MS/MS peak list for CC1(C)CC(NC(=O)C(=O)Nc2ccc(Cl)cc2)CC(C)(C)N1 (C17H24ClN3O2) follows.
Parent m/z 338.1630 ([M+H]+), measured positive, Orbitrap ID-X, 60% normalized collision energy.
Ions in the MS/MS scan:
strong (>30%): 84.0806 [C5H10N+] 58.0650 [C3H8N+] 81.0697 [C6H9+]
medium (5-30%): 110.0600 [C6H8NO+] 123.1168 [C9H15+] 126.0106 [C6H5ClN+] 154.0056 [C7H5ClNO+] 57.0697 [C4H9+] 67.0540 [C5H7+] 95.0854 [C7H11+] 82.0650 [C5H8N+]
weak (<5%): 42.0338 [C2H4N+]
